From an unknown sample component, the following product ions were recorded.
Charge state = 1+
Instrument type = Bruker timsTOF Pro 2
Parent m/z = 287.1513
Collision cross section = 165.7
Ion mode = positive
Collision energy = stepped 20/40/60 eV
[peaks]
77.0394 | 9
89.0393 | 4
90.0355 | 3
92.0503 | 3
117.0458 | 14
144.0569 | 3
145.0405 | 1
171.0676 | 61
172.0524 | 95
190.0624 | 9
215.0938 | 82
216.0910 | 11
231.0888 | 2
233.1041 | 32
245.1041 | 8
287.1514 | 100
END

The [M+H]+ assignment implies a neutral mass of 287.1513 - 1.0073 = 286.1440 Da.
Considering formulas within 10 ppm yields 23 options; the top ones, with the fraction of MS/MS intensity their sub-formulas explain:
C12H19FN4O3 -0.3 ppm, 37%
C13H23N2O3P -2.1 ppm, 33%
C7H20ClFN8O +2.7 ppm, 72%
C15H18N4O2 +3.7 ppm, 87%
C10H19ClN8 +6.7 ppm, 28%
C15H18N4O2 (+3.7 ppm, RDBE 9) gives the best fit to the product ions.
So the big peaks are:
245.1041 C12H13N4O2+, loss of C3H6
233.1041 C11H13N4O2+, loss of C4H6
215.0938 C11H11N4O+, loss of C4H8O
190.0624 C9H8N3O2+, loss of C6H11N
172.0524 C9H6N3O+, loss of C6H13NO
171.0676 C9H7N4+, loss of C6H12O2
77.0394 C6H5+, loss of C9H14N4O2; phenyl
Which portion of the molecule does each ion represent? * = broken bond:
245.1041 *COCCN(*)C(=O)c1ncn(-c2ccccc2)n1
233.1041 *OCCN(*)C(=O)c1ncn(-c2ccccc2)n1
172.0524 *C(=O)c1ncn(-c2ccccc2)n1
77.0394 *c1ccccc1
Identified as CC1CCOCCN1C(=O)c1ncn(-c2ccccc2)n1 (molecular formula C15H18N4O2).
